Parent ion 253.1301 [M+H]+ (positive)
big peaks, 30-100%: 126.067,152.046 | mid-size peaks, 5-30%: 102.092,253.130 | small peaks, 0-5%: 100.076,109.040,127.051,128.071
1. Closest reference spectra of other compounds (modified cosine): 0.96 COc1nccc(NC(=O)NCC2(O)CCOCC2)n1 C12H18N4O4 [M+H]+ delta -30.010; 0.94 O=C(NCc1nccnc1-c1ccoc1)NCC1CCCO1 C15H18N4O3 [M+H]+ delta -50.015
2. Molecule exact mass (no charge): 252.1222
3. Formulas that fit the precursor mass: C11H16N4O3 (+2.3 ppm), C9H18F2N4S (+3.2 ppm), C10H21ClN2O3 (-4.9 ppm), C11H19ClF2N2 (+9.3 ppm); 11 CHNOPSFCl formulas within 10 ppm
4. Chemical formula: C11H16N4O3
5. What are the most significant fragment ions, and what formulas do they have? 152.046 C6H6N3O2+; 126.067 C5H8N3O+; 102.092 C5H12NO+
6. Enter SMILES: COc1nccc(NC(=O)N(CCO)C2CC2)n1
7. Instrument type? Bruker timsTOF Pro 2
8. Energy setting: 20 eV
9. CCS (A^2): 156.4
